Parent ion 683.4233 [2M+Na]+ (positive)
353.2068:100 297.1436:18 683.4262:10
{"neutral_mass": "330.2168", "formula": "C17H26N6O", "fragments": "353.2068 C17H26N6NaO+; 297.1436 C13H18N6NaO+", "smiles": "Cc1nc(C2CCCCN2C(=O)c2cnn(C(C)(C)C)c2C)n[nH]1", "instrument": "Bruker timsTOF Pro 2", "collision_energy": "stepped 20/40/60 eV", "ccs": "264.7"}
